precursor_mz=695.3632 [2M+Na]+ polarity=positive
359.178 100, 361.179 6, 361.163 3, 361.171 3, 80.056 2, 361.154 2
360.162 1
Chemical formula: C18H28N2O2S. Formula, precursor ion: C36H56N4NaO4S2+. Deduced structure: CCN1CCC(NC(=O)CSCc2cc(C)ccc2OC)CC1. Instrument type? Bruker timsTOF Pro 2. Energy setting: stepped 20/40/60 eV.
